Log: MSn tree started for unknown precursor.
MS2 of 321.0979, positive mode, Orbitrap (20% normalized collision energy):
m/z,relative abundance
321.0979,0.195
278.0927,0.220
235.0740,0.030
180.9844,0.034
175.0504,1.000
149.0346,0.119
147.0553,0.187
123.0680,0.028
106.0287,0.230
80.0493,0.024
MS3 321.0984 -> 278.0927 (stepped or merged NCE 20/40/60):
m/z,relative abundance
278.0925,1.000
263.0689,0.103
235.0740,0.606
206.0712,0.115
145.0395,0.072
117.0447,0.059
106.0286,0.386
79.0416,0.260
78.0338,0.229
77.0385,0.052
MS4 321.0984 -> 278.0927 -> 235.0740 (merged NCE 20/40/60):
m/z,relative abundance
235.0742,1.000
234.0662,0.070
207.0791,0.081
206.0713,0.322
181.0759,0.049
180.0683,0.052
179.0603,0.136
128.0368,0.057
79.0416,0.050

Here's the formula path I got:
C17H13N4O3+ -(CHNO)-> C16H12N3O2+
adduct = [M+H]+
formula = C17H12N4O3
smiles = COc1ccc(-c2noc(-c3cc(-c4cccnc4)on3)n2)cc1
